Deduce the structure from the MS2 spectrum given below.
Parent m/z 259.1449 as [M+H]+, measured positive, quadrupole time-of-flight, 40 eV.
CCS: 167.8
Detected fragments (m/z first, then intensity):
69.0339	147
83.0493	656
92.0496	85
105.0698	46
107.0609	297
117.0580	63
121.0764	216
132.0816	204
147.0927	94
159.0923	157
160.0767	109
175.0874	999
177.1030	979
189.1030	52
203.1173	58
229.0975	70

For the [M+H]+ case the neutral comes to 259.1449 - 1.0073 = 258.1376 Da.
10 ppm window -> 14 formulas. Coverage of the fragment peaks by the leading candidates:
C15H18N2O2 +3.1 ppm, 100%
C13H23O3P -3.3 ppm, 76%
C14H23ClO2 -4.0 ppm, 75%
C10H19ClN6 +6.4 ppm, 83%
C8H15FN8O +9.1 ppm, 100%
Parsimony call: C15H18N2O2 (+3.1 ppm, RDBE 8) beats C8H15FN8O, which covers the fragments equally but needs more heteroatom kinds.
The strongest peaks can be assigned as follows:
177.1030 C10H13N2O+, loss of C5H6O
175.0874 C10H11N2O+, loss of C5H8O
121.0764 C7H9N2+, loss of C8H10O2
107.0609 C6H7N2+, loss of C9H12O2
83.0493 C5H7O+, loss of C10H12N2O
Everything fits N1(c2ccc(NC(=O)C3CC3C)cc2)CCCC1=O, a C15H18N2O2 molecule.
